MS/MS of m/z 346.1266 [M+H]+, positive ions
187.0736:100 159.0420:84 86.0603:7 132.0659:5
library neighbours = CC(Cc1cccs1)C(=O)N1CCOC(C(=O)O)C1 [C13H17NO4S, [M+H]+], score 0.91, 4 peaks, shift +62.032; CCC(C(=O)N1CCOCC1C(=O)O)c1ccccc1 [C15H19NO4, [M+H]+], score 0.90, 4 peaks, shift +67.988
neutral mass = 345.1188
candidate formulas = C16H18F3NO4 (+1.5 ppm), C13H28ClNO3S2 (-1.7 ppm), C12H20N5O5P (-2.6 ppm), C14H17F6NO2 (+8.6 ppm); 67 CHNOPSFCl formulas within 10 ppm
formula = C16H18F3NO4
fragments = 187.0736 C10H10F3+; 132.0659 C5H10NO3+; 86.0603 C4H8NO+
smiles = CC(C)(C(=O)N1CCOC(C(=O)O)C1)c1cccc(C(F)(F)F)c1
instrument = Bruker timsTOF Pro 2
collision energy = 40 eV
ccs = 168.5
